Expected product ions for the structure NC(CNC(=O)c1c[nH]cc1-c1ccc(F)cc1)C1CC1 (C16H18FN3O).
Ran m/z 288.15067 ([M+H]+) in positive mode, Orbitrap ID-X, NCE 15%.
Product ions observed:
data = {84.08071: (69, "C5H10N+"), 101.10730: (44, "C5H13N2+"), 188.05074: (798, "C11H7FNO+"), 271.12442: (999, "C16H16FN2O+"), 288.15103: (163, "C16H19FN3O+")}
